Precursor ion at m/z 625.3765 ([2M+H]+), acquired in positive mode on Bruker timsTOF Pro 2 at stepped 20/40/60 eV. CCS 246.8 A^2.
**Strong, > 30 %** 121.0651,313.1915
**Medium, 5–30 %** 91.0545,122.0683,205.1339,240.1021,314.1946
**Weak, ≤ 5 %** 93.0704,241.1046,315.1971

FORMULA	C19H24N2O2
PRECURSOR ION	C38H49N4O4+
FRAGMENTS	313.1915 C19H25N2O2+, 240.1021 C15H14NO2+, 121.0651 C8H9O+
DIAGNOSTIC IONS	91.0545 = benzyl/tropylium
SMILES	CCN(CC)C(=O)c1cccc(NCc2ccccc2OC)c1
